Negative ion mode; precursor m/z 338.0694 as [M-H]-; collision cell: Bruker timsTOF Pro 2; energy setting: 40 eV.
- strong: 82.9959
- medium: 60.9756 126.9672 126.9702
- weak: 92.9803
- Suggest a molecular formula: C16H18FNO2S2
- Report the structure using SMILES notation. c1(C(NC(=O)CS(=O)c2cccs2)C(C)C)ccc(F)cc1
